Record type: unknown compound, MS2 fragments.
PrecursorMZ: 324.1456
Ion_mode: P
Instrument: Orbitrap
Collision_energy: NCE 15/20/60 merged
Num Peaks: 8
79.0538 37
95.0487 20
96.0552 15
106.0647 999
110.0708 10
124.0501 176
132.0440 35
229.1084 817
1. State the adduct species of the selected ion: [M+H]+
2. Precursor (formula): C17H18N5O2+
3. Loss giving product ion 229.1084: C5H5NO
4. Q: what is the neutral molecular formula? C17H17N5O2
5. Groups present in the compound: urea, benzene ring, pyridine, pyrazole
6. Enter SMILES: c1cc(Cn2ccccc2=O)ccc1NC(=O)Nc1[nH]ncc1C
